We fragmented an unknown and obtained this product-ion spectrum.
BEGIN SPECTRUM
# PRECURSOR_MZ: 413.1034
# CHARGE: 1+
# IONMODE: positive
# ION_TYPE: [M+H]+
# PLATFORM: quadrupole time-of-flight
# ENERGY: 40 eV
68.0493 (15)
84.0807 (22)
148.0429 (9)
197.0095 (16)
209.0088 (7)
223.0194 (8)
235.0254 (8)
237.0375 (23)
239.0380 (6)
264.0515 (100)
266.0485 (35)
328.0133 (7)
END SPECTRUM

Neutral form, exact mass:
412.0948
What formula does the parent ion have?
C15H21ClF3N4O2S+
Are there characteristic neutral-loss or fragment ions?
84.0807 = tetrahydropyridinium (piperidine type)
Molecular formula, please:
C15H20ClF3N4O2S
SMILES:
O=S(=O)(N1CCCCC1)N1CCN(c2ncc(C(F)(F)F)cc2Cl)CC1
